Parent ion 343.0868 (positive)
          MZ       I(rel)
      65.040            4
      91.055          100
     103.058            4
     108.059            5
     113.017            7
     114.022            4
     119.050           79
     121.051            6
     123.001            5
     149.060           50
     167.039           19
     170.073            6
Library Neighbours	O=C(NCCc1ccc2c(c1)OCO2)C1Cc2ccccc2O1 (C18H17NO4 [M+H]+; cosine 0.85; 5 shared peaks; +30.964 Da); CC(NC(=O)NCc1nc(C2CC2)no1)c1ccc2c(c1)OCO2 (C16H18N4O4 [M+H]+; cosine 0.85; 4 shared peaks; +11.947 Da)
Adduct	[M+H]+
Formula	C16H14N4O3S
Fragments	170.073 C7H12N3S+, 167.039 C6H7N4S+, 149.060 C9H9O2+, 123.001 C5H3N2S+, 121.051 C5H5N4+, 119.050 C8H7O+, 91.055 C7H7+, 65.040 C5H5+
Diagnostic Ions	91.055 = benzyl/tropylium
Smiles	N(C(=O)C(C)c1ccc2c(c1)OCO2)c1nc2n(c1C#N)CCS2
Instrument	Bruker timsTOF Pro 2
Collision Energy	60 eV
Ccs	258.4
